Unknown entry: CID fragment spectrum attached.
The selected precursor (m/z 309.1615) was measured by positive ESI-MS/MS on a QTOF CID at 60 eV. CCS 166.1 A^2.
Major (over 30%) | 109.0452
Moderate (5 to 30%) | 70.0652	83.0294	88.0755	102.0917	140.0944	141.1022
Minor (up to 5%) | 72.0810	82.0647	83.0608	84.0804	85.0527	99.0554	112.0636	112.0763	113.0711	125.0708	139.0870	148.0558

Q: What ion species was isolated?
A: [M+H]+
Q: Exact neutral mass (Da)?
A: 308.1536
Q: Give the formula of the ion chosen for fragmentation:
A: C16H22FN2O3+
Q: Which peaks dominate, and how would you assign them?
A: 109.0452 C7H6F+; 102.0917 C5H12NO+; 70.0652 C4H8N+
Q: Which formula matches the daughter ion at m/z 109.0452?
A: C7H6F+
Q: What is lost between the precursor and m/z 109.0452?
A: C9H16N2O3
Q: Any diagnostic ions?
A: 109.0452 = fluorobenzyl
Q: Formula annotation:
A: C16H21FN2O3
Q: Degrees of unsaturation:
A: 7
Q: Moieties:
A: amide, lactam, methoxy, benzene ring, aryl fluoride
Q: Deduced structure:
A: COCCN1CCCN(C(=O)Cc2ccc(F)cc2)CC1=O
Q: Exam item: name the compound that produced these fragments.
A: 4-[2-(4-fluorophenyl)acetyl]-1-(2-methoxyethyl)-1,4-diazepan-2-one
